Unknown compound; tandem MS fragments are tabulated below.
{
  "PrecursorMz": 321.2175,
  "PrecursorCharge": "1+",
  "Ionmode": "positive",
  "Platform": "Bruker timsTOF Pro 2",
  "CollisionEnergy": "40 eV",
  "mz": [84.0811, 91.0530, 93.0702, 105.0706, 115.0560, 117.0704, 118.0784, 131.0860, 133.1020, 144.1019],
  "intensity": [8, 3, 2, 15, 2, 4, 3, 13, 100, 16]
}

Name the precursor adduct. [M+H]+. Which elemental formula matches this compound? C18H28N2O3. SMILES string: COCC(=O)NC(C(=O)NC(C)c1cccc(C)c1C)C(C)C.
